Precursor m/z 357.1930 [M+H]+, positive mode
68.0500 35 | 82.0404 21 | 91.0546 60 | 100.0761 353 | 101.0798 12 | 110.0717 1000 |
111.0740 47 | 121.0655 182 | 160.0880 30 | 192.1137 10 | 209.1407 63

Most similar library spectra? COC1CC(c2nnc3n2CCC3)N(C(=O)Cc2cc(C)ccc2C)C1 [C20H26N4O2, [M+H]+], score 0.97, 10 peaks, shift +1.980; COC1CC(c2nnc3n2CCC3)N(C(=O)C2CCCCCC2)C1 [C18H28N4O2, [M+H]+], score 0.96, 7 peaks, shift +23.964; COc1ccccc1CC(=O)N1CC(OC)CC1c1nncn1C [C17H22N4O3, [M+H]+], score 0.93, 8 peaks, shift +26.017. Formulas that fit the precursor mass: C12H24N10OS (+0.6 ppm), C19H24N4O3 (+2.5 ppm), C14H24F4N4O2 (+6.1 ppm); 48 CHNOPSFCl formulas within 10 ppm. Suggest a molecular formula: C19H24N4O3. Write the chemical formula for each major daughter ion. 209.1407 C10H17N4O+; 121.0655 C8H9O+; 110.0717 C5H8N3+; 100.0761 C5H10NO+; 91.0546 C7H7+; 68.0500 C4H6N+. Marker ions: 91.0546 = benzyl/tropylium. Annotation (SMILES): COc1ccccc1CC(=O)N1CC(OC)CC1c1nnc2n1CCC2. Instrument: Bruker timsTOF Pro 2. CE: 40 eV. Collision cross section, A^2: 183.2.
